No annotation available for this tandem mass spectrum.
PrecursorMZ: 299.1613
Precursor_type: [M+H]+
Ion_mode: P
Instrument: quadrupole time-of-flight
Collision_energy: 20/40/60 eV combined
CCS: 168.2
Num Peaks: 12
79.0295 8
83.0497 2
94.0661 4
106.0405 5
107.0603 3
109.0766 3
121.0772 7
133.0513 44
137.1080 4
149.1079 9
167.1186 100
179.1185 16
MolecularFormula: C15H18N6O
Functional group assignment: aniline nitrogen, nitrile, pyrazole
Assigned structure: CCn1cc(C2OCCC2CNc2nccnc2C#N)cn1
Identity: rac-3-({[(2R,3S)-2-(1-ethyl-1H-pyrazol-4-yl)oxolan-3-yl]methyl}amino)pyrazine-2-carbonitrile
